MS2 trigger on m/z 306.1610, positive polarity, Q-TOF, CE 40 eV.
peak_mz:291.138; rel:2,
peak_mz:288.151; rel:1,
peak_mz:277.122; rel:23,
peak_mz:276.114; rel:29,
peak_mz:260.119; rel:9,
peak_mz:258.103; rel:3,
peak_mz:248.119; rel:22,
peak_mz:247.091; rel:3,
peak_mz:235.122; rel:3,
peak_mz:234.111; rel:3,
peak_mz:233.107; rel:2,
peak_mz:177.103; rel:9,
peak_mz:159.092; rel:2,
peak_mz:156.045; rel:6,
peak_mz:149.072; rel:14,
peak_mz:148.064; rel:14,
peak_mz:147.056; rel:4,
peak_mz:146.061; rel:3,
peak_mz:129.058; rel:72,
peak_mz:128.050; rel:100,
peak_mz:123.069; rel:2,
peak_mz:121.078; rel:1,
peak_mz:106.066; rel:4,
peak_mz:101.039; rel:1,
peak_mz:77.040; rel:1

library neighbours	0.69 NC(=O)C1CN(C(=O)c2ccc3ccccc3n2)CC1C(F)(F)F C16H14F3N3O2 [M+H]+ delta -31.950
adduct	[M+H]+
neutral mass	305.1528
candidate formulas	C13H24ClF4N (+1.3 ppm), C19H19N3O (+3.0 ppm), C11H23N5O3S (+5.1 ppm); 21 CHNOPSFCl formulas within 10 ppm
formula	C19H19N3O
precursor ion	C19H20N3O+
smiles	c1ccc2ccc(C(=O)Nc3cccc(N(C)CC)c3)nc2c1
name	N-{3-[ethyl(methyl)amino]phenyl}quinoline-2-carboxamide
